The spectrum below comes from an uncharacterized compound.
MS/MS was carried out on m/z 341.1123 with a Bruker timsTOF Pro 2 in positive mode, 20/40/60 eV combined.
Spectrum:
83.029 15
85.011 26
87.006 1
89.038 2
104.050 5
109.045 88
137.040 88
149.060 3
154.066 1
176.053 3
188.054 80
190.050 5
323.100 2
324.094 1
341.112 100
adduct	[M+H]+
diagnostic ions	109.045 = fluorobenzyl
formula	C19H17FN2OS
smiles	Cc1cc(F)cc(C(=O)NCCc2csc(-c3ccccc3)n2)c1
